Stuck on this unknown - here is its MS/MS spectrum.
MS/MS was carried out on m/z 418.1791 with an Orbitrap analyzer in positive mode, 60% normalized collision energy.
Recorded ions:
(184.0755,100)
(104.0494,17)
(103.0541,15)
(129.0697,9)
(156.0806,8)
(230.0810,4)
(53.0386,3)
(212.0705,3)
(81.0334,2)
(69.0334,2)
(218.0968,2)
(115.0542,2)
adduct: [M+H]+
formula: C21H27N3O4S
groups: amide, sulfonamide, benzene ring, piperidine
smiles: O=S(=O)(CC)N(C)C1CCN(C(=O)c2nc(-c3ccccc3)oc2C2CC2)CC1
